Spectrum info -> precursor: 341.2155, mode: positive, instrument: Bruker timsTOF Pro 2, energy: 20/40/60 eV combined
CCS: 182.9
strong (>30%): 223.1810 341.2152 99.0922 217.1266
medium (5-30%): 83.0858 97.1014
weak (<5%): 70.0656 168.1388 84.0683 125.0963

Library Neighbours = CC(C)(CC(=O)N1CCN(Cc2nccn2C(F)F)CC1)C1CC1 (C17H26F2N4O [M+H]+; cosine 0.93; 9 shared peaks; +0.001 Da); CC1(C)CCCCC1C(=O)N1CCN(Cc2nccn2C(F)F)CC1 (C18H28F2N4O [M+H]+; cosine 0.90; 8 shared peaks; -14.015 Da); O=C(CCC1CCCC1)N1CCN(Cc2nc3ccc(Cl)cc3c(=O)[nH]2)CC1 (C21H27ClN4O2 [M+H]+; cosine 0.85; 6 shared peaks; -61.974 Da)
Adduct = [M+H]+
Candidate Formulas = C19H30ClFN2 (+0.2 ppm), C12H32N6OS2 (+0.9 ppm), C17H26F2N4O (+2.2 ppm), C19H32O3S (+3.0 ppm), C12H29FN6O2S (+7.5 ppm); 26 CHNOPSFCl formulas within 10 ppm
Formula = C17H26F2N4O
Rdbe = 6
Smiles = CC1(CC(=O)N2CCN(Cc3nccn3C(F)F)CC2)CCCC1
Name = 1-(4-{[1-(difluoromethyl)-1H-imidazol-2-yl]methyl}piperazin-1-yl)-2-(1-methylcyclopentyl)ethan-1-one
